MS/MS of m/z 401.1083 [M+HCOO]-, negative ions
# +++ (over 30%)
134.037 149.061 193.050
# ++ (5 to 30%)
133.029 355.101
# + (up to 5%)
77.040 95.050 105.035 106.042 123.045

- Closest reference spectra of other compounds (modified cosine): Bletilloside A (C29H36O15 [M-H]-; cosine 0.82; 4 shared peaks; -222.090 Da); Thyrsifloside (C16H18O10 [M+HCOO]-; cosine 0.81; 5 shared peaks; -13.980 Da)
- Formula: C16H20O9
- Major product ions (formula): 355.101 C16H19O9-, 193.050 C10H9O4-, 149.061 C9H9O2-, 134.037 C8H6O2-, 133.029 C8H5O2-
- Structural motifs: carboxylic acid; alcohol; methoxy; glycoside; benzene ring
- SMILES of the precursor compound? COc1ccc(C=CC(=O)O)c(OC2OC(CO)C(O)C(O)C2O)c1
- Proposed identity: 2-beta-D-Glucopyranosyloxy-4-methoxy-cis-cinnamic acid
- Anyone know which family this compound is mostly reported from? Asteraceae
- MS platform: Orbitrap ID-X, MSn scans merged into one pseudo-MS2
- Which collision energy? merged NCE 15/20/40/60
